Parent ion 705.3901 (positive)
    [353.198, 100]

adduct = [2M+H]+
formula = C20H24N4O2
precursor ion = C40H49N8O4+
instrument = Bruker timsTOF Pro 2
collision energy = 20 eV
ccs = 262.5
